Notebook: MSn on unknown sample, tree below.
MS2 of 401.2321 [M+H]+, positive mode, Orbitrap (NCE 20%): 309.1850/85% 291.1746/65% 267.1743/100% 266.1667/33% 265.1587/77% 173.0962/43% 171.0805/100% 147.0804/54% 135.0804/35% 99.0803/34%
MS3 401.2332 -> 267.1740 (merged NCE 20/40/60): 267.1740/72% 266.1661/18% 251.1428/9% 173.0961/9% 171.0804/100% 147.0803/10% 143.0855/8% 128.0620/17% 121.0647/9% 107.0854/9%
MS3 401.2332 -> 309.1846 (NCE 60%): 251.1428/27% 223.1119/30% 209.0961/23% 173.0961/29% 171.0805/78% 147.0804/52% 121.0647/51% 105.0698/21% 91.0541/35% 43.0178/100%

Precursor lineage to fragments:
C24H33O5+ -(C5H10O4)-> C19H23O+
C24H33O5+ -(C3H8O3)-> C21H25O2+
formula: C24H32O5
class: Lipids and lipid-like molecules > Steroids and steroid derivatives > Pregnane steroids
name: deprodone propionate
smiles: CCC(=O)OC1(C(C)=O)CCC2C3CCC4=CC(=O)C=CC4(C)C3C(O)CC21C
